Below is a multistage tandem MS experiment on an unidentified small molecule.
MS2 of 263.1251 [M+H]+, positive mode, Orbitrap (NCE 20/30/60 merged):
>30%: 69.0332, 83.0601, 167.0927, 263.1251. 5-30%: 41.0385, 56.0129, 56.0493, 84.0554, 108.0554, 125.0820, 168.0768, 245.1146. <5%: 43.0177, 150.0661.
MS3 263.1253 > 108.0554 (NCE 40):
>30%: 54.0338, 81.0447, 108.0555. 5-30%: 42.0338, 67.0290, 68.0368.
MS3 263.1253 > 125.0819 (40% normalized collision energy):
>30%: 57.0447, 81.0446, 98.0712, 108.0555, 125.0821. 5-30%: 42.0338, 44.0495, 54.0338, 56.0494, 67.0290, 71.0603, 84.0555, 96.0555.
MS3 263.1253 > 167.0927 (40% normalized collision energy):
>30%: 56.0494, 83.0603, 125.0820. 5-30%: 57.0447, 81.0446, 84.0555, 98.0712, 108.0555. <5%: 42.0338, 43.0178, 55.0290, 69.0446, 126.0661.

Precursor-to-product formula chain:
C11H15N6O2+ -(C6H6N2O2)-> C5H9N4+
C11H15N6O2+ -(C4H4N2O)-> C7H11N4O+
So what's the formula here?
C11H14N6O2
What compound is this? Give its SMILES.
n1nn(Cc2noc(C)n2)c(C)c1NC(=O)C1CC1
